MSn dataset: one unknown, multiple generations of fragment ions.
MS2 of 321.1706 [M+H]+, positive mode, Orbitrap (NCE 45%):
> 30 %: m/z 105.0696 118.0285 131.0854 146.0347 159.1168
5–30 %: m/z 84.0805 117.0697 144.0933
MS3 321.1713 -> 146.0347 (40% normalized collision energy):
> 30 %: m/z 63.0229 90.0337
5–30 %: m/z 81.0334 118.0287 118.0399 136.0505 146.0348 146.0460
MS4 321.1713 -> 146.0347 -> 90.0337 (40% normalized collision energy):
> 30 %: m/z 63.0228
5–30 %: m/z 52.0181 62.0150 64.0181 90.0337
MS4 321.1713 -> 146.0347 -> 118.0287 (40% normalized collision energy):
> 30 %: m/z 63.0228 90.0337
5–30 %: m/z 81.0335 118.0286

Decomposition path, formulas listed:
C19H21N4O+ -(C12H17N)-> C7H4N3O+ -(CN2O)-> C6H4N+
C19H21N4O+ -(C12H17N)-> C7H4N3O+ -(N2)-> C7H4NO+
- Formula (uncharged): C19H20N4O
- Predicted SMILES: Cc1ccccc1C1CCN(C(=O)c2ccc3n[nH]nc3c2)CC1
